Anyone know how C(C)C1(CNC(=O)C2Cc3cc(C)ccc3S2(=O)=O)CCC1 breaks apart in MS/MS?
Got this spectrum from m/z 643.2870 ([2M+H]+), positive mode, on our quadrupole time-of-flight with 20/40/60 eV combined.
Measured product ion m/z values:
strong [30-100%] | 226.054 [C10H12NO3S+] / 322.148 [C17H24NO3S+]
medium [5-30%] | 209.027 [C10H9O3S+]
weak [0-5%] | 97.102 [C7H13+] / 145.065 [C10H9O+]
CCS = 249.9
